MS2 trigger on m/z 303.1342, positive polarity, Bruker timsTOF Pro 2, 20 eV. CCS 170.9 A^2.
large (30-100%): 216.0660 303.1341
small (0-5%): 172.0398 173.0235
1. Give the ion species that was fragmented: [M+H]+
2. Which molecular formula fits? C16H18N2O4
3. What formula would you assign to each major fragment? 216.0660 C12H10NO3+
4. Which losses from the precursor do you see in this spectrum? C4H9NO (morpholine) to 216.0660
5. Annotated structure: O=C(NCCN1CCOCC1)c1cc2ccccc2oc1=O
